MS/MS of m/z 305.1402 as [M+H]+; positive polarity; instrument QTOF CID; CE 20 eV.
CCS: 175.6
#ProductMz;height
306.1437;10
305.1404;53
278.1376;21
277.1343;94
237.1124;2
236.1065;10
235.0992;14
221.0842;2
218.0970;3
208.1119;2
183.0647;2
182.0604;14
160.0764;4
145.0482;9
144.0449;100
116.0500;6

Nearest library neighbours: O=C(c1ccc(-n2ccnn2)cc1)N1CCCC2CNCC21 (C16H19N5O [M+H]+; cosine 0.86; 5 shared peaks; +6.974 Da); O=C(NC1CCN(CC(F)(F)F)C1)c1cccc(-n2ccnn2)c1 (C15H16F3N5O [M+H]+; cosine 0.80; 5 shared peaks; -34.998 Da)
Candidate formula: C18H16N4O
Formula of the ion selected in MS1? C18H17N4O+
Determine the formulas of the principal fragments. 236.1065 C16H14NO+, 235.0992 C14H11N4+, 144.0449 C9H6NO+
In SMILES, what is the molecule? Cc1cccc2c1CCN2C(=O)c1cccc(-n2ccnn2)c1
